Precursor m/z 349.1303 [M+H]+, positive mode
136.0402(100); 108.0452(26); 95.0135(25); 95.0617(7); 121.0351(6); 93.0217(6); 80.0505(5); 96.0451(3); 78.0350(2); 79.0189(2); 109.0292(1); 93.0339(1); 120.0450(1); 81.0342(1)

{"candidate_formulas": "C18H24Cl2F2 (+2.0 ppm), C19H16N4O3 (+2.2 ppm), C16H26ClO4P (-7.8 ppm), C16H17F5N2O (-8.8 ppm), C9H26ClN6O2PS (-9.7 ppm); 88 CHNOPSFCl formulas within 10 ppm", "formula": "C19H16N4O3", "smiles": "c1ccncc1NC(=O)c1ccc(NC(=O)c2ccc(OC)nc2)cc1", "instrument": "Bruker timsTOF Pro 2", "collision_energy": "60 eV", "ccs": "198.9"}
